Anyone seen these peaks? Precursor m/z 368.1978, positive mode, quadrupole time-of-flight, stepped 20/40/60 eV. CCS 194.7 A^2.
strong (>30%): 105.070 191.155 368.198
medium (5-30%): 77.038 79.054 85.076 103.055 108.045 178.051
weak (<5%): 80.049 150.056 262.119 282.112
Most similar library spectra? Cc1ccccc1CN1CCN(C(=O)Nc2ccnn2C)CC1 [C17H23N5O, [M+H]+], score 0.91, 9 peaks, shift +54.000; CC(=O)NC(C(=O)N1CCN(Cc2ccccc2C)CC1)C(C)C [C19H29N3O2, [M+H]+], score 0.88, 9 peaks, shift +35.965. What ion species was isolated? [M+H]+. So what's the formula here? C21H25N3O3. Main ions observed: 191.155 C12H19N2+; 178.051 C9H8NO3+; 108.045 C6H6NO+; 105.070 C8H9+; 103.055 C8H7+; 85.076 C4H9N2+; 79.054 C6H7+; 77.038 C6H5+. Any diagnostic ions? 77.038 = phenyl. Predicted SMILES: CC(=O)Nc1ccc(O)c(C(=O)N2CCN(Cc3cccc(C)c3)CC2)c1. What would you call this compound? N-(4-hydroxy-3-{4-[(3-methylphenyl)methyl]piperazine-1-carbonyl}phenyl)acetamide.
